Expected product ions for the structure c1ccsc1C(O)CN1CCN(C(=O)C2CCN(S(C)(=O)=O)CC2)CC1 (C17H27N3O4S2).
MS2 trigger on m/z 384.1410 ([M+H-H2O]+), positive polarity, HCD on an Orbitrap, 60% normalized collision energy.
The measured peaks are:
• [82.0648,0.12] <C5H8N+>
• [83.0727,0.09] <C5H9N+>
• [84.0803,1.00] <C5H10N+>
• [91.0538,0.16]
• [92.0571,0.08]
• [97.0756,0.14] <C5H9N2+>
• [108.0109,0.27] <C2H6NO2S+>
• [111.0258,0.10] <C6H7S+>
• [135.0911,0.08] <C8H11N2+>
• [138.0912,0.07] <C8H12NO+>
• [152.0523,0.11] <C8H10NS+>
• [162.0578,0.47] <C6H12NO2S+>
• [194.0867,0.06] <C10H14N2S+>
• [195.0950,0.12] <C10H15N2S+>
